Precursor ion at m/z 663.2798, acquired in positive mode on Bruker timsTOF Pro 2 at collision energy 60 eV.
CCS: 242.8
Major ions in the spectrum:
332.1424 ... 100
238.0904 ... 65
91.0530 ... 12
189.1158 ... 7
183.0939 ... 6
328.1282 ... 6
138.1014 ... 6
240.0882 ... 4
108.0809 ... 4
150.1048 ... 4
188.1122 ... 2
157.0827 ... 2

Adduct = [2M+H]+
Precursor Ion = C34H43N6O4S2+
Formula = C17H21N3O2S
Smiles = O=S(=O)(c1cccc(CNc2ccccn2)c1)N1CCCCC1
